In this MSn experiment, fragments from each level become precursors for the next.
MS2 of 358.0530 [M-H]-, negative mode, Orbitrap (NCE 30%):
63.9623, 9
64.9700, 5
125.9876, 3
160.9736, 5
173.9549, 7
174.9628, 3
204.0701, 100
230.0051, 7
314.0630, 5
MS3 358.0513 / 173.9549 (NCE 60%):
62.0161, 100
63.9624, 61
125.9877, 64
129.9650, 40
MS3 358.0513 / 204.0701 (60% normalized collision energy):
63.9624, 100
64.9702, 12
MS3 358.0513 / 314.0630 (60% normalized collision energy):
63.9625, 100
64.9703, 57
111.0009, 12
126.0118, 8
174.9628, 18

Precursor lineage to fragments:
C15H17ClNO5S-, minus C9H14NO3 gives C6H3ClO2S-
C15H17ClNO5S-, minus C7H3ClO2 gives C8H14NO3S-
C15H17ClNO5S-, minus CO2 gives C14H17ClNO3S-
FORMULA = C15H18ClNO5S
SMILES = O=C(O)c1cc(Cl)cc(S(=O)(=O)N(CC2CCOC2)C2CC2)c1
